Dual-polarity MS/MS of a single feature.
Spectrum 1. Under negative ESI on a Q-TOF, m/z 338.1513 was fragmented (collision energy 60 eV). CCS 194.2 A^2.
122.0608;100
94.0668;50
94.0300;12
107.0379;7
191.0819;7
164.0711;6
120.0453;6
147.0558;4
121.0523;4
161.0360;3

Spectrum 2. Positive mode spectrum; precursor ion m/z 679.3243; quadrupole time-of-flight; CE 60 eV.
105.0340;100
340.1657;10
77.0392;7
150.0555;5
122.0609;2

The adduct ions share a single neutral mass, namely 339.1586 from 338.1513 as [M-H]-; 339.1585 from 679.3243 as [2M+H]+.
1. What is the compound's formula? C19H21N3O3
2. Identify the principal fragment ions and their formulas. from the [2M+H]+ precursor, 340.1657 C19H22N3O3+, 150.0555 C8H8NO2+, 105.0340 C7H5O+, 77.0392 C6H5+
3. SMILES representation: CCc1cc(C(=O)N2CCN(C(=O)c3ccccc3)CC2)cc(=O)[nH]1
